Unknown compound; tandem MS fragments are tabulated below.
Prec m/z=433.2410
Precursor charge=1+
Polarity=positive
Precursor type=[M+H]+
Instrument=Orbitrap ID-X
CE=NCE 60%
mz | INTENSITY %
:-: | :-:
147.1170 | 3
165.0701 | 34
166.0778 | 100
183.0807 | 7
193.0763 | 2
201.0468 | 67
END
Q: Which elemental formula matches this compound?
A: C28H33ClN2
Q: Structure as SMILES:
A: CC(C)(C)c1ccc(CN2CCN(C(c3ccccc3)c3ccc(Cl)cc3)CC2)cc1
Q: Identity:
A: Buclizine
